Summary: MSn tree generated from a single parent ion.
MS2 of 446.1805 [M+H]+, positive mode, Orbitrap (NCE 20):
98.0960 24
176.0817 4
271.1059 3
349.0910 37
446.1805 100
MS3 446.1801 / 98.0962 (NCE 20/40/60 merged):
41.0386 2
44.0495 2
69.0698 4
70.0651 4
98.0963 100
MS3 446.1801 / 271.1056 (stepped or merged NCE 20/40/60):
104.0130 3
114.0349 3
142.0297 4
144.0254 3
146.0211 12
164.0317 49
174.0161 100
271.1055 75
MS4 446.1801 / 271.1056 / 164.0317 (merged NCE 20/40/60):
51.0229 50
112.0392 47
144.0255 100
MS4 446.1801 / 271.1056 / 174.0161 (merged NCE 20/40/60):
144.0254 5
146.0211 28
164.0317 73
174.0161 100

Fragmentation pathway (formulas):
C22H23F3N5O2+, minus C16H11F3N4O2 gives C6H12N+
C22H23F3N5O2+, minus C9H9N3O gives C13H14F3N2O+, minus C6H11N gives C7H3F3NO+
FORMULA: C22H22F3N5O2
SMILES: O=C(c1ccc(C(F)(F)F)nc1)N1CCC(COc2ccc3nc(C4CC4)cn3n2)CC1
